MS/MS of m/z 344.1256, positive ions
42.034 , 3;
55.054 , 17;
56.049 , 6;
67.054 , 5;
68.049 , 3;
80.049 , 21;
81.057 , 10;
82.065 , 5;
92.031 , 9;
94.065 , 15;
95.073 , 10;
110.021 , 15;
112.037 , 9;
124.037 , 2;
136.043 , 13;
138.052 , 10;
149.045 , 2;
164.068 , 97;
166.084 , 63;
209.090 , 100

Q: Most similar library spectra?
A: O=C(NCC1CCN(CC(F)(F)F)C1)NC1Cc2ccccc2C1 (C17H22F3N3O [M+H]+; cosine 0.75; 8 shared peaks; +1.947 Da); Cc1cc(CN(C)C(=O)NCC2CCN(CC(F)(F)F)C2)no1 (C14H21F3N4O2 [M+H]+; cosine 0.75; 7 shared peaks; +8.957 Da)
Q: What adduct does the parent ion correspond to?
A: [M+H]+
Q: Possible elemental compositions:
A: C12H20F3N3O3S (+1.7 ppm), C15H14FN7O2 (-2.8 ppm), C8H19F2N9S2 (+3.0 ppm), C8H19F5N5O2P (-3.9 ppm); 35 CHNOPSFCl formulas within 5 ppm
Q: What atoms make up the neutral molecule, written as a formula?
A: C12H20F3N3O3S
Q: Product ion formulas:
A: 209.090 C8H12F3N2O+; 166.084 C7H11F3N+; 164.068 C7H9F3N+; 80.049 C5H6N+; 55.054 C4H7+
Q: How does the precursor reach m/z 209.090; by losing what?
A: C4H9NO2S
Q: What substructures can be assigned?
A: sulfone, tertiary amine, urea, pyrrolidine, trifluoromethyl
Q: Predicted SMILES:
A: FC(F)(F)CN1CCC(CNC(=O)N2CCS(=O)(=O)CC2)C1
Q: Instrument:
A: Orbitrap ID-X, MSn scans merged into one pseudo-MS2
Q: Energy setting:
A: stepped or merged NCE 20/30/40/60
